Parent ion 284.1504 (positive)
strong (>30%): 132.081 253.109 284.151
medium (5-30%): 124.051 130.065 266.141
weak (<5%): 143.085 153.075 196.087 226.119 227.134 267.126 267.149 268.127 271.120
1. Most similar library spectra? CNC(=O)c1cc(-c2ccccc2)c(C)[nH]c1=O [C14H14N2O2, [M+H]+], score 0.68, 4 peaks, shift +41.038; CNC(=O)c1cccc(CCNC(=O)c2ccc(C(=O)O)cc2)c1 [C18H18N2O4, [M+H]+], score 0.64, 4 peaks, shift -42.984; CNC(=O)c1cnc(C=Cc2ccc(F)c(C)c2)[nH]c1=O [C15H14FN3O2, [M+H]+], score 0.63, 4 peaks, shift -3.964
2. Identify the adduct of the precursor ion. [M+H]+
3. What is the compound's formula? C15H17N5O
4. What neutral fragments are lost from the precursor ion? CH5N (methylamine) to 253.109
5. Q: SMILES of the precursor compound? CNC(=O)c1ccc(NCc2ccc3c(c2)CNC3)nn1
6. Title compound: 6-{[(2,3-dihydro-1H-isoindol-5-yl)methyl]amino}-N-methylpyridazine-3-carboxamide
7. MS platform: Bruker timsTOF Pro 2
8. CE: 20 eV
9. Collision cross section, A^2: 162.2
